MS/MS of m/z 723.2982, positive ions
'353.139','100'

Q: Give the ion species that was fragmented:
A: [2M+Na]+
Q: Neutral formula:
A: C20H19FN4O
Q: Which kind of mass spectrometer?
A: Bruker timsTOF Pro 2
Q: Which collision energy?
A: 60 eV
Q: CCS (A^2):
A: 280.7
